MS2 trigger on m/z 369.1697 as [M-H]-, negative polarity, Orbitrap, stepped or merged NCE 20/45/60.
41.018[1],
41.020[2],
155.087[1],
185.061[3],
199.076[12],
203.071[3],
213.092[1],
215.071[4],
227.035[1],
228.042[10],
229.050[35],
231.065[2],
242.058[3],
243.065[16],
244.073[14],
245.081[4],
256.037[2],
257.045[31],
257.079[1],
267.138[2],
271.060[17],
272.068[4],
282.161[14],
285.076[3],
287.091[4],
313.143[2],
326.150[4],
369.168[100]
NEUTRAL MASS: 370.1780
CANDIDATE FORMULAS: C16H19FN10 (-2.3 ppm), C10H27ClN10OS (-2.4 ppm), C22H26O5 (-2.8 ppm); 34 CHNOPSFCl formulas within 5 ppm
FORMULA: C22H26O5
CLASS: Organoheterocyclic compounds / Naphthofurans
NAME: Furaquinocin C
SMILES: COC1=C(C)C(=O)c2c(cc(O)c3c2OC(C)C3(C)CCC=C(C)C)C1=O
